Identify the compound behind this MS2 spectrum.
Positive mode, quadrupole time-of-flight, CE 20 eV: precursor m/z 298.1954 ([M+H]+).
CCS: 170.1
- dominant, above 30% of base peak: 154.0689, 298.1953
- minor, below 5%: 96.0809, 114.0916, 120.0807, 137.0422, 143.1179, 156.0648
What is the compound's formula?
C15H27N3OS
Structure, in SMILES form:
C(C)N1CCOC(CNCc2cnc(C(C)(C)C)s2)C1
